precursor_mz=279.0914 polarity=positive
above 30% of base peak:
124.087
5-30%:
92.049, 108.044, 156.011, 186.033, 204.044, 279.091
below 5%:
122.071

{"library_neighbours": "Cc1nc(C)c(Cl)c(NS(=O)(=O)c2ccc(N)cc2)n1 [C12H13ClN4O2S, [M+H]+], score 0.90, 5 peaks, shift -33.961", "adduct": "[M+H]+", "candidate_formulas": "C10H8F2N8 (+0.4 ppm), C7H17F2N2O5P (-0.7 ppm), C12H14N4O2S (+1.4 ppm); 18 CHNOPSFCl formulas within 5 ppm", "formula": "C12H14N4O2S", "precursor_ion": "C12H15N4O2S+", "rdbe": "8", "class": "Benzenesulfonamides", "smiles": "Cc1cc(NS(=O)(=O)c2ccc(N)cc2)nc(C)n1", "name": "Sulfisomidine", "instrument": "Orbitrap ID-X", "collision_energy": "30% (normalized)"}
